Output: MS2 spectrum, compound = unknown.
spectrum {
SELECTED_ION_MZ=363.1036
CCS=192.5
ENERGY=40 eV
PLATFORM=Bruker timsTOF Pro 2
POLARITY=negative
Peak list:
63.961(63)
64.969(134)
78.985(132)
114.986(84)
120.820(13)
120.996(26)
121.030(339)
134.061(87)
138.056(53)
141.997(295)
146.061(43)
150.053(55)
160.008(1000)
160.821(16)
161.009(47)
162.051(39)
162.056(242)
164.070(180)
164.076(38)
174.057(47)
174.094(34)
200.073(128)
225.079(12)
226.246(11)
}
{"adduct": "[M-H]-", "formula": "C17H20N2O5S", "groups": "amide; sulfonamide; benzene ring; morpholine; furan", "smiles": "O=C(c1ccccc1)N1CCOC(CS(=O)(=O)NCc2ccco2)C1"}
